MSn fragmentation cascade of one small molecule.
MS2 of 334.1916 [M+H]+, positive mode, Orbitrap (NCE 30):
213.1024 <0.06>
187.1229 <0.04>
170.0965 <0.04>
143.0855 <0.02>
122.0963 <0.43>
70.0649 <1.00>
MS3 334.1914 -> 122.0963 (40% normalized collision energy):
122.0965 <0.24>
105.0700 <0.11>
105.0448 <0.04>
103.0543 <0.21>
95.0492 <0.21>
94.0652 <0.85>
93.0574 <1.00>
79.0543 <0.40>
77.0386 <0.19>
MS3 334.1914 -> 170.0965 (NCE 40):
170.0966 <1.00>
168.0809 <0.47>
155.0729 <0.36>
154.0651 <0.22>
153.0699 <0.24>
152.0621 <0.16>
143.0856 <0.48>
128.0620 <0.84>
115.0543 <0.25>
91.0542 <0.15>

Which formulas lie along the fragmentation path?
C21H24N3O+ -(C13H12N2O)-> C8H12N+
C21H24N3O+ -(C9H12N2O)-> C12H12N+
Question: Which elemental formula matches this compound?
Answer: C21H23N3O
Question: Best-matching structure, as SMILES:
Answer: CCc1ccc(NC(=O)N2CCCC2C(C#N)c2ccccc2)cc1
